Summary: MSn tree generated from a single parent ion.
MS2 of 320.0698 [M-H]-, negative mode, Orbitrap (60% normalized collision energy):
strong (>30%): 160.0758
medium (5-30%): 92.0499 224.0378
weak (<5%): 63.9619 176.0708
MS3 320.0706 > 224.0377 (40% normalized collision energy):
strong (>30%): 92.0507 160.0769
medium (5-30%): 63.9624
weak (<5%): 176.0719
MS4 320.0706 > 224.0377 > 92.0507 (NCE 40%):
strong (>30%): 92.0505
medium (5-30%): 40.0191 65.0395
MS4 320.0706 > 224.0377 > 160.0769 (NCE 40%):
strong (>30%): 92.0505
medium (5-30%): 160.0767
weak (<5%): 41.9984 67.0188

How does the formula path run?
C14H14N3O4S- -(C4H4N2O)-> C10H10NO3S- -(C4H4O3S)-> C6H6N-
C14H14N3O4S- -(C4H4N2O)-> C10H10NO3S- -(O2S)-> C10H10NO-
Formula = C14H15N3O4S
Smiles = Cc1cc(NS(=O)(=O)c2ccc(NC(=O)C3CC3)cc2)no1
